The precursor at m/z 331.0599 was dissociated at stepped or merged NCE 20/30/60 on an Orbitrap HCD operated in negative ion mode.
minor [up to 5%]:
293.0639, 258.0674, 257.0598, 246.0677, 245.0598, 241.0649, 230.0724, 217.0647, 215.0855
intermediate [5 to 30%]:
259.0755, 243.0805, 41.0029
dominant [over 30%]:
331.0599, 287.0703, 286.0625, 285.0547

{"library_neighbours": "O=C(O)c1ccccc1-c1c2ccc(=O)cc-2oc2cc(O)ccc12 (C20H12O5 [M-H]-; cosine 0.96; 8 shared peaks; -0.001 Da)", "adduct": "[M-H]-", "candidate_formulas": "C20H12O5 (-3.9 ppm), C16H13F5S (+4.1 ppm), C11H14FN4O5P (-4.2 ppm), C14H10F2N6S (+4.8 ppm); 51 CHNOPSFCl formulas within 5 ppm", "formula": "C20H12O5", "fragments": "287.0703 C19H11O3-, 286.0625 C19H10O3-, 285.0547 C19H9O3-", "class": "1-benzopyrans", "smiles": "O=C1OC2(c3ccc(O)cc3Oc3cc(O)ccc32)c2ccccc21", "name": "fluorescein"}
